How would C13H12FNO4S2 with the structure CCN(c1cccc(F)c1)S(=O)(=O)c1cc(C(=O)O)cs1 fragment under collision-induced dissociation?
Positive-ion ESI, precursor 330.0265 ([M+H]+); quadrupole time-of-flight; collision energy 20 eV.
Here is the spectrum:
139.0797,100 (C8H10FN+)
124.0562,27 (C7H7FN+)
98.9853,7
154.0656,4
